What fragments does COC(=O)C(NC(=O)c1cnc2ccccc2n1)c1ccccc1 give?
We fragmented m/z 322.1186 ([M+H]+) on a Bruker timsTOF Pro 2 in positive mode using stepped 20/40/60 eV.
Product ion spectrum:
strong (>30%): 121.0653 129.0452 131.0611 149.0603 262.0981
medium (5-30%): 77.0388 91.0545 102.0342 105.0340 157.0400 322.1192
weak (<5%): 159.0559
CCS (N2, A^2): 176.8
